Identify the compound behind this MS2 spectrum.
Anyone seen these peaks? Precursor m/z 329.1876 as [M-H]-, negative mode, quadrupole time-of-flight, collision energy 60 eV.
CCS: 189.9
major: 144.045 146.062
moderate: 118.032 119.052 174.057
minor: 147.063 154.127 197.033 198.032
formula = C19H26N2O3
rdbe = 8
smiles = CC(NC(=O)C(C)(C)C1CCCC1)c1ccc2c(c1)NC(=O)CO2
